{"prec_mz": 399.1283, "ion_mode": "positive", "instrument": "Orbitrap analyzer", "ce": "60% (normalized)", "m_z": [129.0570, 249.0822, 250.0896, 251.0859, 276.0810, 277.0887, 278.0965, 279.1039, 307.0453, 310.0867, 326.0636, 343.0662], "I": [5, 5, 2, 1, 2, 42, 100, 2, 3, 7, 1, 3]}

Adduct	[M+H]+
Formula	C20H19FN4O2S
Class	Organoheterocyclic compounds > Quinolines and derivatives > Aminoquinolines and derivatives
Groups	sulfone, benzene ring, pyridine, pyrazole, aryl fluoride
Smiles	CC(C)(C)S(=O)(=O)c1ccc2nccc(Nc3n[nH]c4ccc(F)cc34)c2c1
